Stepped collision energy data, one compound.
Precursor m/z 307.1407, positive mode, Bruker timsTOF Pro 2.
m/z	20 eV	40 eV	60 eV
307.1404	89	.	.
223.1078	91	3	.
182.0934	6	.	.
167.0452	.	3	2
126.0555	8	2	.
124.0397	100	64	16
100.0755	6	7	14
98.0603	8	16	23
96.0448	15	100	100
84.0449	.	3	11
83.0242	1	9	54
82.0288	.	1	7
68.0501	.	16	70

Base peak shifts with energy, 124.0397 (C6H6NO2+) first, then 96.0448 (C5H6NO+) at the top of the ramp.
1. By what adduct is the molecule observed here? [M+H]+
2. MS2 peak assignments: 223.1078 C11H15N2O3+; 124.0397 C6H6NO2+; 100.0755 C5H10NO+; 98.0603 C5H8NO+; 96.0448 C5H6NO+; 84.0449 C4H6NO+; 83.0242 C3H3N2O+; 68.0501 C4H6N+
3. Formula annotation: C14H18N4O4
4. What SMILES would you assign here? Cc1noc(C2C(C)OCCN2C(=O)c2oc(C)nc2C)n1
